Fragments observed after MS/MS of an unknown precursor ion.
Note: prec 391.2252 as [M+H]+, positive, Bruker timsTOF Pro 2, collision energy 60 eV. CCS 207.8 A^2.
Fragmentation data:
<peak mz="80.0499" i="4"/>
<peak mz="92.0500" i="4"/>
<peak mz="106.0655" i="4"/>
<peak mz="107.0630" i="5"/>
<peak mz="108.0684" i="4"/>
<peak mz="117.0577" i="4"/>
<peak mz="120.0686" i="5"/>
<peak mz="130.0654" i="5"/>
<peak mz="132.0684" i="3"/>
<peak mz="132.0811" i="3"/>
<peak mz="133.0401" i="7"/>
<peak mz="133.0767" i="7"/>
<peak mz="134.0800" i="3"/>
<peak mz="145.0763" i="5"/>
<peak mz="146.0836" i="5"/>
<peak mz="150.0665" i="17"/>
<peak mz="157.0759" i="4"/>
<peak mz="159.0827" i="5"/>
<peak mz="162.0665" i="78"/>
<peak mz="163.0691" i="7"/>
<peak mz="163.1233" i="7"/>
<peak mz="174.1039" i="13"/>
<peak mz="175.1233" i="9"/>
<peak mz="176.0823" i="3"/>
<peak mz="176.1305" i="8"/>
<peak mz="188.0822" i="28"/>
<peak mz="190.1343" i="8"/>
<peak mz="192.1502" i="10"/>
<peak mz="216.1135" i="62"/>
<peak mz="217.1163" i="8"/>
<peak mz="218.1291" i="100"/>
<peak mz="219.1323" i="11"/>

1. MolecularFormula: C22H26N6O
2. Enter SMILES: Cn1cc(-c2ccccc2)c(NC(=O)NCc2ccnc(N3CCCCC3)c2)n1
